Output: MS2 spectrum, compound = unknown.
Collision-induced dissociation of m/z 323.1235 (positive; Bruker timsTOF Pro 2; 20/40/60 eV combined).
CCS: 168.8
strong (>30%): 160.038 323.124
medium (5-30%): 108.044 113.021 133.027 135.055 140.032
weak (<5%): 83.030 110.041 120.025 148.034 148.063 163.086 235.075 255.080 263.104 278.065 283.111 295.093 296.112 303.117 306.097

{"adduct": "[M+H]+", "neutral_mass": "322.1154", "precursor_ion": "C14H14F3N6+", "fragments": "283.111 C14H12FN6+; 255.080 C12H8FN6+; 160.038 C7H5F3N+; 140.032 C7H4F2N+; 135.055 C5H5N5+; 113.021 C6H3F2+", "formula": "C14H13F3N6", "rdbe": "10", "groups": "aniline nitrogen; pyridine; imidazole; pyrimidine; trifluoromethyl", "smiles": "c1nccc(C(F)(F)F)c1CNc1ncnc2c1ncn2CC"}
